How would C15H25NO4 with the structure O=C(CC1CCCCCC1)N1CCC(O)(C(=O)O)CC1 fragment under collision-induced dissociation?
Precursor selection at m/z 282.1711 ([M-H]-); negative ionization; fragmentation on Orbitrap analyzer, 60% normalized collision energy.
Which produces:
- dominant, over 30%: 41.9980 [CNO-] 69.0340 [C4H5O-] 154.1230 [C9H16NO-]
- intermediate, 5 to 30%: 41.0028 [C2HO-] 144.0659
- minor, up to 5%: 98.0605 [C5H8NO-]
